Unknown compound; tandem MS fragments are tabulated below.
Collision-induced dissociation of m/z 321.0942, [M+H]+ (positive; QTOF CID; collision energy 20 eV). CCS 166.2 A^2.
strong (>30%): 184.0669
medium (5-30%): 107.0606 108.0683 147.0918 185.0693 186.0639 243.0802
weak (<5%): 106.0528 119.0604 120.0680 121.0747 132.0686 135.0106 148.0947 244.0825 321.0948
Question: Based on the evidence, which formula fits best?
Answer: C12H20N2O4S2
Question: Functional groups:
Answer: methoxy; aniline nitrogen; sulfonamide; benzene ring
Question: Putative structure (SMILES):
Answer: COC(C)CS(=O)(=O)Nc1ccccc1N=S(C)(C)=O
Question: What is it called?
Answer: N-(2-{[dimethyl(oxo)-lambda6-sulfanylidene]amino}phenyl)-2-methoxypropane-1-sulfonamide
